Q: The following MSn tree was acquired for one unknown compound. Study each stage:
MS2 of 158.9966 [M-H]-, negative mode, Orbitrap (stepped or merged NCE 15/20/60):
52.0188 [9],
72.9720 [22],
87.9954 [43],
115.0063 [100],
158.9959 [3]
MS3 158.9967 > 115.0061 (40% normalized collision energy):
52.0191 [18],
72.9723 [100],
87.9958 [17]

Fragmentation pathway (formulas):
C5H4ClN2O2- -(CO2)-> C4H4ClN2-
Formula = C5H5ClN2O2
Smiles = Cn1ncc(Cl)c1C(=O)O
